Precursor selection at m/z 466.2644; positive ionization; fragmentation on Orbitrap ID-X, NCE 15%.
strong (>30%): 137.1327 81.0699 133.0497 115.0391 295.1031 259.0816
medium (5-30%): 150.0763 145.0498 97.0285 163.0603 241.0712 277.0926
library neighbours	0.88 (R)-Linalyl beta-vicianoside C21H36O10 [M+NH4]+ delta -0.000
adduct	[M+NH4]+
candidate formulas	C21H36O10 (-0.6 ppm), C31H29FN2 (-2.0 ppm), C16H33FN10S2 (-2.1 ppm); 69 CHNOPSFCl formulas within 5 ppm
formula	C21H36O10
precursor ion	C21H40NO10+
fragments	295.1031 C11H19O9+, 259.0816 C11H15O7+, 145.0498 C6H9O4+, 137.1327 C10H17+, 133.0497 C5H9O4+, 115.0391 C5H7O3+, 97.0285 C5H5O2+, 81.0699 C6H9+
rdbe	4
class	Terpene glycosides
np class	Terpenoids / Monoterpenoids
smiles	CC(C)=CCCC(C)=CCOC1OC(COC2OCC(O)(CO)C2O)C(O)C(O)C1O
reported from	Hypoxis obtusa, Hypoxis acuminata
